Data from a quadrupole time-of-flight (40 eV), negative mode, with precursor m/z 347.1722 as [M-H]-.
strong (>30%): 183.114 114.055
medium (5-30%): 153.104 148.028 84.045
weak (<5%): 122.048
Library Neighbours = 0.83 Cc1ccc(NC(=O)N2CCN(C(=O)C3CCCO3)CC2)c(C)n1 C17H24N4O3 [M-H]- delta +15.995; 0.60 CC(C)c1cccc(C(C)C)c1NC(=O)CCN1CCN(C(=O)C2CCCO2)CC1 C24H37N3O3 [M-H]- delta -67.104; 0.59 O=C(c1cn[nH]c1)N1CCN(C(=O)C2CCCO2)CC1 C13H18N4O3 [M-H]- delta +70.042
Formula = C17H24N4O4
Groups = amide, methoxy, urea, pyridine, piperazine
Smiles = COc1ncc(C)cc1NC(=O)N1CCN(C(=O)C2CCCO2)CC1
